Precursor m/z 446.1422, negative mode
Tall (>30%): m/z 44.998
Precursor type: [M+HCOO]-
Which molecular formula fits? C17H27N3O4S2
Can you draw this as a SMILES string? CS(=O)(=O)N1CCC(C(=O)N2CCN(CC(O)c3cccs3)CC2)CC1
Instrument: Orbitrap ID-X
Energy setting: NCE 20
